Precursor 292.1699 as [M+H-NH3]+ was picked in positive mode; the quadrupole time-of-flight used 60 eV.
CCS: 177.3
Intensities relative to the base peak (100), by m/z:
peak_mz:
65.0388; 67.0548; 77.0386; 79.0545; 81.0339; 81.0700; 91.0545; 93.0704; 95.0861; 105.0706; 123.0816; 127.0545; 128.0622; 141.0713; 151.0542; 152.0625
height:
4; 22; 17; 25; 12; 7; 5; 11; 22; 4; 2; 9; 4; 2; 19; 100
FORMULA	C20H24N2O
GROUPS	amide; primary amine; benzene ring
SMILES	NCC(NC(=O)C1C2CCCCC21)c1ccc2ccccc2c1
NAME	(1R,6S,7R)-N-[2-amino-1-(naphthalen-2-yl)ethyl]bicyclo[4.1.0]heptane-7-carboxamide
